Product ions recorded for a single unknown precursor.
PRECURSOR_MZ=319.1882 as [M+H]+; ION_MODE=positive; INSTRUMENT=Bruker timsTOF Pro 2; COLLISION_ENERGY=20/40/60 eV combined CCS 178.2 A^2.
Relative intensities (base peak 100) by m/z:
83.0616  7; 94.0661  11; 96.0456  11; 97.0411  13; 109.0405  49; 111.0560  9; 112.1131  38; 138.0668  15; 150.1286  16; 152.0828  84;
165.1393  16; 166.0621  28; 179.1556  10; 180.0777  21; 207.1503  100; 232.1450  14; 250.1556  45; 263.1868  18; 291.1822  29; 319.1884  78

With [M+H]+ as the ion type, we get M = 319.1882 - 1.0073 = 318.1809.
Only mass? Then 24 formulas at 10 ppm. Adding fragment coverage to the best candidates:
C15H22N6O2 +1.6 ppm, 100%
C12H23FN6O3 -2.0 ppm, 91%
C13H27N4O3P -3.6 ppm, 76%
C10H23ClN10 +4.3 ppm, 89%
best_formula=C15H22N6O2 ppm_error=+1.6 rdbe=8
MS2 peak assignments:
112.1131 C7H14N+, loss of C8H9N5O2
109.0405 C5H5N2O+, loss of C10H18N4O
97.0411 C4H5N2O+, loss of C11H18N4O
96.0456 C5H6NO+, loss of C10H17N5O
94.0661 C6H8N+, loss of C9H15N5O2
Here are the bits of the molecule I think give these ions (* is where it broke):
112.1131 *N1CCC(C)CC1C
97.0411 *Cc1nnc(C)o1
Formula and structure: C15H22N6O2; Cc1nnc(Cn2nnc(C(=O)N3CCC(C)CC3C)c2C)o1
